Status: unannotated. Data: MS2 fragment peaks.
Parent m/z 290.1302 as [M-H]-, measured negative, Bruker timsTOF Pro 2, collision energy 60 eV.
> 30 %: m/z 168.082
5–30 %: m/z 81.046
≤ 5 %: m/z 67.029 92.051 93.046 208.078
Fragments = 168.082 C12H10N-; 92.051 C6H6N-; 81.046 C4H5N2-
Formula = C18H17N3O
Groups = amide; benzene ring; pyrazole
Smiles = c1ccccc1-c1ccc(NC(=O)Cn2cc(C)cn2)cc1
Name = N-{[1,1'-biphenyl]-4-yl}-2-(4-methyl-1H-pyrazol-1-yl)acetamide
